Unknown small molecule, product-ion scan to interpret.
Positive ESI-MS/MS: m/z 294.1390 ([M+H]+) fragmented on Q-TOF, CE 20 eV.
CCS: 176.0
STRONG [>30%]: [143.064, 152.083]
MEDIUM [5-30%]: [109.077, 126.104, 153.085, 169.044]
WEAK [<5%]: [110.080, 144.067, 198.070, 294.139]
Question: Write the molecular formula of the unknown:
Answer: C13H19N5OS
Question: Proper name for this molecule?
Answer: 1-[(1,3-dimethyl-1H-pyrazol-5-yl)methyl]-3-[5-(propan-2-yl)-1,3-thiazol-2-yl]urea
Question: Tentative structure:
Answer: Cc1cc(CNC(=O)Nc2ncc(C(C)C)s2)n(C)n1
